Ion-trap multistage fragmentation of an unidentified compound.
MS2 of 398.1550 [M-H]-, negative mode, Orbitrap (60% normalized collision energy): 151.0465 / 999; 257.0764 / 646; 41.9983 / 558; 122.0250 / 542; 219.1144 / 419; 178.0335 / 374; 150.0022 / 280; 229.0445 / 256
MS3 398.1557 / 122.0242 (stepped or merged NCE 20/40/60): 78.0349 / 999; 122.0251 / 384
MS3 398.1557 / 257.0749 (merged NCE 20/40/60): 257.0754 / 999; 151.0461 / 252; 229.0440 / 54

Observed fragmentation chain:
C21H24N3O3S-, minus C7H11NO2 gives C14H13N2OS-
Identify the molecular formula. C21H25N3O3S. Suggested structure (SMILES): s1c2c(c(C(=O)NC3CCC(O)CC3)c1NC(=O)c1cccnc1)CCCC2.
